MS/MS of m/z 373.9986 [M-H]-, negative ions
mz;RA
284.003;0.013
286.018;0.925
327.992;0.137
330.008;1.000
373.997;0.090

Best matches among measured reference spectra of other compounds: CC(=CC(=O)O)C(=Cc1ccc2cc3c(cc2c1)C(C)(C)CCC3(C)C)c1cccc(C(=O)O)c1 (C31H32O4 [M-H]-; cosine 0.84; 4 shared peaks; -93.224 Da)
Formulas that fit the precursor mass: C9H12ClF5NO5P (-0.8 ppm), C18H11Cl2NO4 (-1.7 ppm), C10H8F3NO11 (+2.5 ppm), C10H11F2NO10S (-3.5 ppm), C16H8F2N3O2PS (+4.2 ppm); 76 CHNOPSFCl formulas within 5 ppm
State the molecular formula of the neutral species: C18H11Cl2NO4
Loss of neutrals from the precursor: CO2 (carbon dioxide) to 330.008, CH2O2 (formic acid (or H2O + CO)) to 327.992
Assigned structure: c1(C(=O)O)[nH]c2cc(Cl)cc(Cl)c2c1C=C(C(=O)O)c1ccccc1
Instrument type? Orbitrap ID-X
Which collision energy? NCE 15
